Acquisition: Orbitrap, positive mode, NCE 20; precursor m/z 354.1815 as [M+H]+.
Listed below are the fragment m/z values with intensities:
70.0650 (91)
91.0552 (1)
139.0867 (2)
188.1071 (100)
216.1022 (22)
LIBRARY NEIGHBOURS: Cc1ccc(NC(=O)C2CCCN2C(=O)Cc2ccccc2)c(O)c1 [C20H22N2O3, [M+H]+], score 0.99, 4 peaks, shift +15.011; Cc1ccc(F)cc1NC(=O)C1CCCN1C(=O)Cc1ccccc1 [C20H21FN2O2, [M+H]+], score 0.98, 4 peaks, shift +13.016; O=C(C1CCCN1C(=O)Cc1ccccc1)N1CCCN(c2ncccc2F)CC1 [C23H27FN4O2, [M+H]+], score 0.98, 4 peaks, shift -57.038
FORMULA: C20H23N3O3
FRAGMENTS: 216.1022 C13H14NO2+; 188.1071 C12H14NO+; 70.0650 C4H8N+
SMILES: COc1ccc(N(C)C(=O)C2CCCN2C(=O)Cc2ccccc2)cn1
